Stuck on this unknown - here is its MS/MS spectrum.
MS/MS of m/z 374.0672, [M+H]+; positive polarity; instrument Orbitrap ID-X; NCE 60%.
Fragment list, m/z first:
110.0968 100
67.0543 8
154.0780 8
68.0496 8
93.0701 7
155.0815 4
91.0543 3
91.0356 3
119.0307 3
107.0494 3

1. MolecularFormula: C15H18BrF2N3O
2. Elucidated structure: C1C2CCC(CC1n1cc(Br)cn1)N2C(=O)C1CC(F)(F)C1
